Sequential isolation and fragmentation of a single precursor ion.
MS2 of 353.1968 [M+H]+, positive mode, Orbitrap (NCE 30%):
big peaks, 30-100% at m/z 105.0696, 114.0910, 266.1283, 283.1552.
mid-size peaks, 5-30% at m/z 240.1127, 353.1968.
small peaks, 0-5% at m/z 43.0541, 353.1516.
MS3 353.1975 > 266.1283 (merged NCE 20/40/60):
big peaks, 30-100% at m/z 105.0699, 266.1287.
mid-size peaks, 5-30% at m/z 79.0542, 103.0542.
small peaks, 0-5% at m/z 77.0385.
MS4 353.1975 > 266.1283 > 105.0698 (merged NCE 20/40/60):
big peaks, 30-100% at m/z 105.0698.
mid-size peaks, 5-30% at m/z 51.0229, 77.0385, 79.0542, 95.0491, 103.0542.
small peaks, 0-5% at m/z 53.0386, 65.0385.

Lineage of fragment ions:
C20H25N4O2+ -(C4H9NO)-> C16H16N3O+ -(C8H7N3O)-> C8H9+
formula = C20H24N4O2
name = 2-METHYL-N-(2-{1-[(3-METHYLPHENYL)METHYL]-2-OXO-1H,2H,3H-IMIDAZO[4,5-B]PYRIDIN-3-YL}ETHYL)PROPANAMIDE
smiles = Cc1cccc(Cn2c(=O)n(CCNC(=O)C(C)C)c3ncccc32)c1
